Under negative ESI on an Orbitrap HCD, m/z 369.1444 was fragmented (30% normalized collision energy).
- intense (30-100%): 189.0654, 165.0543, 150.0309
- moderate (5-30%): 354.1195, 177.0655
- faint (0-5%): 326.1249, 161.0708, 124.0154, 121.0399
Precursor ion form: [M-H]-. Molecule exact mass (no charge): 370.1529. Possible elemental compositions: C10H24Cl2N10O (+1.4 ppm), C17H26ClF3O3 (-1.6 ppm), C19H25F2O3P (+2.0 ppm), C20H22N2O5 (-3.2 ppm), C23H24ClFO (+4.6 ppm); 45 CHNOPSFCl formulas within 5 ppm. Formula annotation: C20H22N2O5. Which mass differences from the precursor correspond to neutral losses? CH3 (a methyl radical) to 354.1195. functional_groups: lactam; ketone; methoxy; aniline nitrogen; benzene ring. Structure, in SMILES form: COc1ccc(C(=O)CCNc2ccc3c(c2)OC(C)C(=O)N3)cc1OC.
